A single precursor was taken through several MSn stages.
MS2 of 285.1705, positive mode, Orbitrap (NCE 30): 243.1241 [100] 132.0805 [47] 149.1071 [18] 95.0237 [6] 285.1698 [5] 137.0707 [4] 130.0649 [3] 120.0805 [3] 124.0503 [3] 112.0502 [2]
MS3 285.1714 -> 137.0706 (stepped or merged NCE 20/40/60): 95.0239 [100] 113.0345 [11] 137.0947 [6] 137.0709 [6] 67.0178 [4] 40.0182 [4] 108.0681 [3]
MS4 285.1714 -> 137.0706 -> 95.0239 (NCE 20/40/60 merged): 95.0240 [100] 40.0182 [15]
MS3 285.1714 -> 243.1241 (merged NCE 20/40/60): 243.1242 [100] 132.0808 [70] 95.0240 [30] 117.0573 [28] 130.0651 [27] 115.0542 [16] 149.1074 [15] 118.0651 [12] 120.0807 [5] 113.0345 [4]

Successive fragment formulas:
C16H21N4O+ -(C9H12N2)-> C7H9N2O+ -(C3H6)-> C4H3N2O+
C16H21N4O+ -(C3H6)-> C13H15N4O+
Q: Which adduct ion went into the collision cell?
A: [M+H]+
Q: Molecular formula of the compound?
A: C16H20N4O
Q: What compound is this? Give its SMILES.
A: CC(C)n1nccc1C(=O)N1CCCC1c1cccnc1
